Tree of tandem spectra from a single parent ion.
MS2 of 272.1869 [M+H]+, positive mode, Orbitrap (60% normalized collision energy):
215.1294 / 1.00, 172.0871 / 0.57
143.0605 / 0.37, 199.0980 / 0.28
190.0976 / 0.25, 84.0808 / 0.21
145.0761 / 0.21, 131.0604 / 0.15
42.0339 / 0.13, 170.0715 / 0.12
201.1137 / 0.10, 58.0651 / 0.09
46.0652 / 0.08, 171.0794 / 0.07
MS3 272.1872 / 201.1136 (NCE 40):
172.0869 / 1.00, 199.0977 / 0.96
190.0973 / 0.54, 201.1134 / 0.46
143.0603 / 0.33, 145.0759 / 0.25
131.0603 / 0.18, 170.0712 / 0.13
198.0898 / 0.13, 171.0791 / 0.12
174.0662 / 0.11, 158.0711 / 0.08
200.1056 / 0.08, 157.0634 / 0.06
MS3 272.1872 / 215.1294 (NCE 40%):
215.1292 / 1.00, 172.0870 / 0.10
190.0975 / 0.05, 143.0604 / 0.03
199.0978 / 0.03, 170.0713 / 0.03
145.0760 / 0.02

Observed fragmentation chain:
C15H22N5+, minus C4H9N gives C11H13N4+
C15H22N5+, minus C3H7N gives C12H15N4+
- Elemental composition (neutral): C15H21N5
- Annotation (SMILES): C1CN(c2nc(N(C)C)c3ccccc3n2)CCN1C
